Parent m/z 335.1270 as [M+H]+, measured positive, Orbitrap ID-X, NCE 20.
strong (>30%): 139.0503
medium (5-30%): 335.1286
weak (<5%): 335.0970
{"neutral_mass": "334.1197", "candidate_formulas": "C16H19ClN4O2 (+0.2 ppm), C11H24FO8P (+1.3 ppm), C14H15FN6O3 (+2.3 ppm); 39 CHNOPSFCl formulas within 5 ppm", "formula": "C16H19ClN4O2", "fragments": "139.0503 C6H7N2O2+", "smiles": "COc1nn(C)cc1C(=O)N1CCN(c2ccccc2Cl)CC1"}
